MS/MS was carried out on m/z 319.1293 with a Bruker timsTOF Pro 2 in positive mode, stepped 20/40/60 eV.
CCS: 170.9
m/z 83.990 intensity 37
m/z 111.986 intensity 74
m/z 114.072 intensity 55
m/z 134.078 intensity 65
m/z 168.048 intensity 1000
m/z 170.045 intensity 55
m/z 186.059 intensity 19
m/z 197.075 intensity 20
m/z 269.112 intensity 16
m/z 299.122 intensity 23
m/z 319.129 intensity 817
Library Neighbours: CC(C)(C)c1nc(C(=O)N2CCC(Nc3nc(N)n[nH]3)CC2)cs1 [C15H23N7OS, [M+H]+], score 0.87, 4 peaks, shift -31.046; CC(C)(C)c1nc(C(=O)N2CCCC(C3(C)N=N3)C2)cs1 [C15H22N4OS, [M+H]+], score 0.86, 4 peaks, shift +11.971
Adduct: [M+H]+
Candidate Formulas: C9H24ClN4O4P (-1.1 ppm), C14H20F2N2O2S (+2.1 ppm), C11H18F4N2O4 (+5.5 ppm), C8H21Cl2FN8 (-9.4 ppm); 58 CHNOPSFCl formulas within 10 ppm
Formula: C14H20F2N2O2S
Precursor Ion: C14H21F2N2O2S+
Smiles: CC(C)(C)c1nc(C(=O)N2CCC(F)(F)C(CO)C2)cs1
